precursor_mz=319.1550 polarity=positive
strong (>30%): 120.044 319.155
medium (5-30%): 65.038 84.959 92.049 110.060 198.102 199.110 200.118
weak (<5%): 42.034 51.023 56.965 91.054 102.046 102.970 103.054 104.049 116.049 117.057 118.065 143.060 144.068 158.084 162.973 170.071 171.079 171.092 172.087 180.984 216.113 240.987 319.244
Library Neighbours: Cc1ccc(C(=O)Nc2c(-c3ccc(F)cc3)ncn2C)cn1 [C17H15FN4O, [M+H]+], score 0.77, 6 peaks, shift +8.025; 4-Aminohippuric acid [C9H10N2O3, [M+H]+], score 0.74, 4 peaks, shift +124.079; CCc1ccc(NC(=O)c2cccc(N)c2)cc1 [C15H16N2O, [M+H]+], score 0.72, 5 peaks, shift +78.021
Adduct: [M+H]+
Formula: C19H18N4O
Fragments: 198.102 C12H12N3+; 120.044 C7H6NO+; 92.049 C6H6N+
Name: 2-METHYL-5-{2-PHENYL-5H,6H,7H,8H-IMIDAZO[1,2-A]PYRIMIDINE-8-CARBONYL}PYRIDINE
Smiles: Cc1ccc(C(=O)N2CCCn3cc(-c4ccccc4)nc32)cn1
Instrument: Orbitrap ID-X, MSn scans merged into one pseudo-MS2
Collision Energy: NCE 15/20/40/45/60 merged
